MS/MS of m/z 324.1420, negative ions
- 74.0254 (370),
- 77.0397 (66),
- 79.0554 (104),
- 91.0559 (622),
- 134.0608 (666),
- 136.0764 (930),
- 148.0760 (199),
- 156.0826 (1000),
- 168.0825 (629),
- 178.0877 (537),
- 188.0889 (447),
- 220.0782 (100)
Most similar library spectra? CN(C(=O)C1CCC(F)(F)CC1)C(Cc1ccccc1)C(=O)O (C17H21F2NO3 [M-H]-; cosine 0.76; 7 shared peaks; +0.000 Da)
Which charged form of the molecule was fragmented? [M-H]-
Which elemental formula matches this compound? C17H21F2NO3
Annotated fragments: 168.0825 C9H11FNO-, 156.0826 C8H11FNO-, 136.0764 C8H10NO-
What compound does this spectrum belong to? 2-[1-(4,4-difluorocyclohexyl)-N-(2-phenylethyl)formamido]acetic acid
SMILES: O=C(O)CN(CCc1ccccc1)C(=O)C1CCC(F)(F)CC1
Instrument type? Bruker timsTOF Pro 2
Which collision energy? 40 eV
Collision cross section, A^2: 179.9
